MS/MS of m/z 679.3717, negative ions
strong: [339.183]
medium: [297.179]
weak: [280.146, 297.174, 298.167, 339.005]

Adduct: [2M-H]-
Formula: C19H24N4O2
Rdbe: 10
Smiles: c1cnn(C2CCCC2)c1NC(=O)CC(NC(C)=O)c1ccccc1
Instrument: Bruker timsTOF Pro 2
Collision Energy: 40 eV
Ccs: 259.0
